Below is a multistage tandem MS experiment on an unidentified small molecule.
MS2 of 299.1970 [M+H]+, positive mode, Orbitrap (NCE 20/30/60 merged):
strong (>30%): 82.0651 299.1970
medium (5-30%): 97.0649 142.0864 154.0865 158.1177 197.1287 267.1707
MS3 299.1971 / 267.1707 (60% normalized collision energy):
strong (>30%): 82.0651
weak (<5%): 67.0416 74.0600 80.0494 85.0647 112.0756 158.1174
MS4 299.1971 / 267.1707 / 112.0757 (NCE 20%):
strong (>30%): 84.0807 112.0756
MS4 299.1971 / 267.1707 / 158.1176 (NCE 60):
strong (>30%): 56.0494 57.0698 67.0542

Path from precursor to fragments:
C15H27N2O4+, minus CH4O gives C14H23N2O3+, minus C8H13NO2 gives C6H10NO+
C15H27N2O4+, minus CH4O gives C14H23N2O3+, minus C6H7NO gives C8H16NO2+
- So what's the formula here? C15H26N2O4
- What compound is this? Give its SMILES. CON1CCC(C(=O)N2CCOC(C3CCCO3)C2)CC1
